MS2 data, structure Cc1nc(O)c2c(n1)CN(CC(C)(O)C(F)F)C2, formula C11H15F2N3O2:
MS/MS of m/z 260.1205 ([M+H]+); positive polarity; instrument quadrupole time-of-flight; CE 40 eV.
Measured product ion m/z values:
68.0501:7 80.0500:13 84.0451:36 94.0294:31 95.0609:13 96.0448:32 106.0654:7 107.0608:95 109.0764:100 116.0510:11 123.0554:18 125.0713:62 133.0762:13 136.0576:14 137.0710:47 138.0790:64 150.0671:11 164.0823:39 202.0680:43 215.0999:9
CCS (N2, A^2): 157.1
